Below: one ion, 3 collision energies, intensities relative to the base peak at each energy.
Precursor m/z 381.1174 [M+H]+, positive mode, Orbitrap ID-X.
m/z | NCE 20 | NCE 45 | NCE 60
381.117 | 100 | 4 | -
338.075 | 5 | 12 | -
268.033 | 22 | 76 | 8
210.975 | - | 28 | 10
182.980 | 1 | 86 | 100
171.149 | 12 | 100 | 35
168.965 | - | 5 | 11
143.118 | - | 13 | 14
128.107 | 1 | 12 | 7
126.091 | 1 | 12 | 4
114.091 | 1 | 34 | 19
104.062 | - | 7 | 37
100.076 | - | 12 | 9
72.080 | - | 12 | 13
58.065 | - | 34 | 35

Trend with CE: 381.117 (C18H26BrN2O2+) dominant early, 182.980 (C8H8Br+) dominant late.
What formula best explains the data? C18H25BrN2O2. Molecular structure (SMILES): O=C(CCc1ccccc1Br)N1CCCN(C2CCOC2)CC1.
